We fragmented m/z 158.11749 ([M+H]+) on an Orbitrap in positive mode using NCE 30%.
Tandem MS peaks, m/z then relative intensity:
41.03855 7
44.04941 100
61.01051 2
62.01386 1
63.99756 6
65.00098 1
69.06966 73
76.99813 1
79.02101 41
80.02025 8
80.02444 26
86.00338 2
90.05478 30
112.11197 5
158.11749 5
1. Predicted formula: C8H15NO2
2. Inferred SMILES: CC(NC1CCCC1)C(=O)O
